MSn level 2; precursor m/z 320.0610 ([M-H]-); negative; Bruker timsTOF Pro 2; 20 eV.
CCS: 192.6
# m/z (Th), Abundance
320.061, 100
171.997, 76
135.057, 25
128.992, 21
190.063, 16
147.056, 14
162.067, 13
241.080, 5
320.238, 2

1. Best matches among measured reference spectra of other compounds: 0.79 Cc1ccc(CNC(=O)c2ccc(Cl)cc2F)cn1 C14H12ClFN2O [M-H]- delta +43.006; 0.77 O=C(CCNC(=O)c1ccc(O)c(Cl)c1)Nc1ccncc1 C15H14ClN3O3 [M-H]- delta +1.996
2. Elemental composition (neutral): C15H13ClFN3O2
3. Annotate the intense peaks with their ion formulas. 241.080 C14H10FN2O-, 190.063 C9H8N3O2-, 171.997 C7H4ClFNO-, 162.067 C8H8N3O-, 147.056 C8H7N2O-, 135.057 C7H7N2O-, 128.992 C6H3ClF-
4. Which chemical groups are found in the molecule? amide; urea; benzene ring; aryl fluoride; aryl chloride
5. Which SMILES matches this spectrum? NC(=O)Nc1ccc(CNC(=O)c2ccc(F)cc2Cl)cc1
